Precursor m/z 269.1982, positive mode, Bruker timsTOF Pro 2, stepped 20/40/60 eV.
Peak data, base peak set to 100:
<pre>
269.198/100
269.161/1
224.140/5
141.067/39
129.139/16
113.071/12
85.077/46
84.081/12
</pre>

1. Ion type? [M+H]+
2. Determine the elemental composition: C13H24N4O2
3. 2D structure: CN(C)C1CCCN(C(=O)CN2CCNCC2=O)C1
4. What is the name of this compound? 1-{2-[3-(dimethylamino)piperidin-1-yl]-2-oxoethyl}piperazin-2-one
